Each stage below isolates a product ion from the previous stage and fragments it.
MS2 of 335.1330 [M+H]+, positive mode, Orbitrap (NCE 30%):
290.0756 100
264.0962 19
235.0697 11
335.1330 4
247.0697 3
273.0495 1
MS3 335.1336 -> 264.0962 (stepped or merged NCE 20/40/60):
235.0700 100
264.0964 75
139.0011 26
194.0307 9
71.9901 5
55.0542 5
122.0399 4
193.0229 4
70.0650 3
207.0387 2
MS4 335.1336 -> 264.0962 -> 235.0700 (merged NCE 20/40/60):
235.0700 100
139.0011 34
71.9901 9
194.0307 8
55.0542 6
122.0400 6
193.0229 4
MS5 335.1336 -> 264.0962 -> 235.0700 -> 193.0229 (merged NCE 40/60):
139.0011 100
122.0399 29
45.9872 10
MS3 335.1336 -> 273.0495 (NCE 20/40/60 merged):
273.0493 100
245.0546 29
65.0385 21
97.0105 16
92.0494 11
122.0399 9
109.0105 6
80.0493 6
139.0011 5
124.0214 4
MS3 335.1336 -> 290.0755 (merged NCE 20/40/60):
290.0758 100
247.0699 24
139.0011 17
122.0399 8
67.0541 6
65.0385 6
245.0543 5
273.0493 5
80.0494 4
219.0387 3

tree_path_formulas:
C16H20FN4OS+ -(C3H5NO)-> C13H15FN3S+ -(CH3N)-> C12H12FN2S+ -(C3H6)-> C9H6FN2S+
C16H20FN4OS+ -(C2H10N2)-> C14H10FN2OS+
C16H20FN4OS+ -(C2H7N)-> C14H13FN3OS+
Question: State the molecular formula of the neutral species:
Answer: C16H19FN4OS
Question: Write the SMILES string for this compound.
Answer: CCNC(=O)N1CCCC(c2nnc(-c3ccccc3F)s2)C1
